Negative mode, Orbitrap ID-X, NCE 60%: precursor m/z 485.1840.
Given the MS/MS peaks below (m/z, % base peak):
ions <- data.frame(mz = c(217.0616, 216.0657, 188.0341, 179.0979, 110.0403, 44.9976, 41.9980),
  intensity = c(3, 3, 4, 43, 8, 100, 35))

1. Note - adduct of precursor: [M+HCOO]-
2. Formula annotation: C23H25FN4O4
3. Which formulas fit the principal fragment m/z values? 217.0616 C11H9N2O3-; 41.9980 CNO-
4. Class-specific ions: 41.9980 = cyanate
5. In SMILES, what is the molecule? N(C(=O)N1CCN(c2ccc(F)cc2)CC1)C1CC(=O)N(c2ccc3c(c2)OCCO3)C1
